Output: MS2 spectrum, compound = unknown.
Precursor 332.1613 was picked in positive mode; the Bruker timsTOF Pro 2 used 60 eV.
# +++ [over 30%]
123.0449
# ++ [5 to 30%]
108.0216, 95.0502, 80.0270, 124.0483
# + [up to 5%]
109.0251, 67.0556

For [M+H]+ the neutral molecule weighs 332.1613 - 1.0073 = 331.1540.
Accurate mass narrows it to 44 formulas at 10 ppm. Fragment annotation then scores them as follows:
C10H21N9O2S +0.4 ppm, 100%
C14H22FN3O5 -1.0 ppm, 100%
C17H21N3O4 +2.5 ppm, 100%
Fragment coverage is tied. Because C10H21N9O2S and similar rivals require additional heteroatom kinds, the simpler C17H21N3O4 is chosen (+2.5 ppm; RDBE 9).
Working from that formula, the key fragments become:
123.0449 C7H7O2+, loss of C10H15N3O2
95.0502 C6H7O+, loss of C11H15N3O3
Conclusion: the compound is CCc1occc1C(=O)N1CCOC(C)C1c1nc(C2CC2)no1, formula C17H21N3O4.
